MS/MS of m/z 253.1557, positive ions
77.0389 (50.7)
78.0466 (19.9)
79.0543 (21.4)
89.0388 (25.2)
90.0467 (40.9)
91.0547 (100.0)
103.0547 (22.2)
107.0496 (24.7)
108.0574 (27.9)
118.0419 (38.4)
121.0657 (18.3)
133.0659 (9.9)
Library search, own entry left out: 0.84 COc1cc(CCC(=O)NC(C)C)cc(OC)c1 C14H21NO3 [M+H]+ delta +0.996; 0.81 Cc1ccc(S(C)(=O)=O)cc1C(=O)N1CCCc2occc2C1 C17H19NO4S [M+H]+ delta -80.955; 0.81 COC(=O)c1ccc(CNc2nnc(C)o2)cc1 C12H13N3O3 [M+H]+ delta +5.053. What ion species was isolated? [M+H]+. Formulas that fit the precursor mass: C10H21FN2O4 (-0.4 ppm), C11H25O4P (-2.5 ppm), C12H25ClO3 (-3.2 ppm), C13H20N2O3 (+4.1 ppm); 10 CHNOPSFCl formulas within 10 ppm. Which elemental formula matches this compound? C13H20N2O3. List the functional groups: alcohol, methoxy, urea, benzene ring. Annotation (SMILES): COc1cccc(C(CO)NC(=O)NC(C)C)c1. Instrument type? Bruker timsTOF Pro 2. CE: 60 eV.
